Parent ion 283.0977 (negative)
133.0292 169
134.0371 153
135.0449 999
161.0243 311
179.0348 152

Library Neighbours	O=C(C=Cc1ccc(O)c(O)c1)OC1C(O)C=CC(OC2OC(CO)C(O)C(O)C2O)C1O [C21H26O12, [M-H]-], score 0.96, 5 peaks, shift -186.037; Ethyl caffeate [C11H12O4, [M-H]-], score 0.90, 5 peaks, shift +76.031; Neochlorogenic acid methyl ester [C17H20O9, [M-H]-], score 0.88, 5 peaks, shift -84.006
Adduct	[M-H]-
Candidate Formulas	C17H16O4 (+0.4 ppm), C9H18ClFN4O3 (-0.6 ppm), C11H17N4O3P (+4.0 ppm); 17 CHNOPSFCl formulas within 5 ppm
Formula	C17H16O4
Precursor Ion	C17H15O4-
Smiles	O=C(C=Cc1ccc(O)c(O)c1)OCCc1ccccc1
Name	Caffeic acid phenethyl ester
Reported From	Populus violascens, Populus szechuanica, Populus deltoides
Instrument	Orbitrap ID-X
Collision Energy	NCE 45
